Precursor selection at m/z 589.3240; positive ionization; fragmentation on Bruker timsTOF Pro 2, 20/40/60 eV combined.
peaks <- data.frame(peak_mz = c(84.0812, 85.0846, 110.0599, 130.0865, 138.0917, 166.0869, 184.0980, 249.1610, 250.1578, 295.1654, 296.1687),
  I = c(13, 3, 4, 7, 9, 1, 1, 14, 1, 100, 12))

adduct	[2M+H]+
formula	C15H22N2O4
fragments	295.1654 C15H23N2O4+, 249.1610 C14H21N2O2+, 84.0812 C5H10N+
name	1-[3-(3,5-dimethyl-1,2-oxazol-4-yl)-2-methylpropanamido]cyclopentane-1-carboxylic acid
smiles	Cc1noc(C)c1CC(C)C(=O)NC1(C(=O)O)CCCC1
